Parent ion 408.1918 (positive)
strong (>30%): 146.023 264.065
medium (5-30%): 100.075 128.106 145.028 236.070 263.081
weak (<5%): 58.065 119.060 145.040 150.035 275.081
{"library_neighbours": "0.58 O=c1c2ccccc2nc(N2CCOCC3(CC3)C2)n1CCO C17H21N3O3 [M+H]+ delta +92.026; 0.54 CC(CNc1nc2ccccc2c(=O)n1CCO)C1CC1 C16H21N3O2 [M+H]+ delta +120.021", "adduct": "[M+H]+", "candidate_formulas": "C23H25N3O4 (0.0 ppm), C21H27F2N3OS (+0.6 ppm), C23H31ClFNS (-1.1 ppm); 52 CHNOPSFCl formulas within 5 ppm", "formula": "C23H25N3O4", "fragments": "264.065 C16H10NO3+; 146.023 C8H4NO2+; 128.106 C7H14NO+", "smiles": "c1ccc(C(=O)NCCCN2CCOCC2)c(NC(=O)c2cc3ccccc3o2)c1", "instrument": "Orbitrap ID-X", "collision_energy": "NCE 60%"}
